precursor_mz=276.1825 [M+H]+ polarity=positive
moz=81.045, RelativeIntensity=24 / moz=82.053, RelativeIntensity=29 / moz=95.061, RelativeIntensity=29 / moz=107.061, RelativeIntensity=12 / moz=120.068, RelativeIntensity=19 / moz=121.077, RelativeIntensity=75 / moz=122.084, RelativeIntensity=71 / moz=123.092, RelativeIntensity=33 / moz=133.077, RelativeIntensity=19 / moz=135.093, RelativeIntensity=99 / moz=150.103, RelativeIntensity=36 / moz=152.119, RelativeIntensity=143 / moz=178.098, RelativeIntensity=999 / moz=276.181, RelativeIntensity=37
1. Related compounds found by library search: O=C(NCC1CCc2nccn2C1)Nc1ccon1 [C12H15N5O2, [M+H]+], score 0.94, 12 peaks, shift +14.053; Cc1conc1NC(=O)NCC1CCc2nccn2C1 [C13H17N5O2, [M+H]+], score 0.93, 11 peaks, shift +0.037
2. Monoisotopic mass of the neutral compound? 275.1746
3. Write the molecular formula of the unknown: C14H21N5O
4. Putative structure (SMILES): CC(C)(C#N)CNC(=O)NCC1CCc2nccn2C1
5. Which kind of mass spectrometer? Bruker timsTOF Pro 2
6. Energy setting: 40 eV
7. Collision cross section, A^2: 160.4
